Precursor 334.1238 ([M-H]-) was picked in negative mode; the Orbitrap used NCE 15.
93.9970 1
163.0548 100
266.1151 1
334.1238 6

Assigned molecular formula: C16H21N3O3S. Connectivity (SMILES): NS(=O)(=O)CC1CCCN1C(=O)NC1C2Cc3ccccc3C21.
